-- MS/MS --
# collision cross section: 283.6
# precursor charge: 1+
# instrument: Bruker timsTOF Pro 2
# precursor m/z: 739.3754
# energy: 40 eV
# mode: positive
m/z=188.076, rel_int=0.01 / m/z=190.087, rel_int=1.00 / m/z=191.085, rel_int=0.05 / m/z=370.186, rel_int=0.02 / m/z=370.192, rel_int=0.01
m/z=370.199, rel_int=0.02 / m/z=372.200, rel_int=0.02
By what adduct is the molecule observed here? [2M+H]+. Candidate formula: C21H24FN3O2.
